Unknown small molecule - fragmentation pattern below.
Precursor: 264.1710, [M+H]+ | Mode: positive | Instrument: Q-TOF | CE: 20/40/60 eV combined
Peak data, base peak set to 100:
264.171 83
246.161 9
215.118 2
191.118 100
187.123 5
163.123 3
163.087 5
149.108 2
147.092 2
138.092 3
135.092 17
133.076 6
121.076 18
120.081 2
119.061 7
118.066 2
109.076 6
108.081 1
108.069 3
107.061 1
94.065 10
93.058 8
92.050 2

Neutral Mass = 263.1634
Formula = C14H21N3O2
Smiles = CNC(=O)CC1(O)CCCN(c2ccncc2C)C1
